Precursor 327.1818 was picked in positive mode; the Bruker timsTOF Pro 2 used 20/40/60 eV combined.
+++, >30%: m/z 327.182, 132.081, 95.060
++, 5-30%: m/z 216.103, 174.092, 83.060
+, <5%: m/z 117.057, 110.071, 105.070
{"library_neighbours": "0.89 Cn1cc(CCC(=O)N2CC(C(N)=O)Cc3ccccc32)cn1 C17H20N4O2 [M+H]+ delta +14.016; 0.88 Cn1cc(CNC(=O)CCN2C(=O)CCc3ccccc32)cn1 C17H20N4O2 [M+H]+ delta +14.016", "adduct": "[M+H]+", "candidate_formulas": "C18H22N4O2 (+0.8 ppm), C15H31FO2S2 (-1.3 ppm), C13H23ClN8 (+3.4 ppm); 33 CHNOPSFCl formulas within 10 ppm", "formula": "C18H22N4O2", "fragments": "216.103 C13H14NO2+, 174.092 C11H12NO+, 132.081 C9H10N+, 95.060 C5H7N2+, 83.060 C4H7N2+", "smiles": "C(=O)(CC1c2ccccc2CCN1C(C)=O)NCc1cncn1C"}
